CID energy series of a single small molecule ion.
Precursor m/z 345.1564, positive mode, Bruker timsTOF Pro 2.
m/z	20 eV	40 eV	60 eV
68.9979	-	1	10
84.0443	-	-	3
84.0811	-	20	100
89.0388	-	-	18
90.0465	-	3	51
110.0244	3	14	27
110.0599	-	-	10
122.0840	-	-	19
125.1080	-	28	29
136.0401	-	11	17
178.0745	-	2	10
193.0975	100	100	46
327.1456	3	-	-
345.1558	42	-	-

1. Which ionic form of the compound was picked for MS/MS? [M+H]+
2. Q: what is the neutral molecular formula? C17H20N4O4
3. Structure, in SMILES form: Cc1nc(C(C)(C)C)[nH]c(=O)c1C(=O)NCc1cccc([N+](=O)[O-])c1
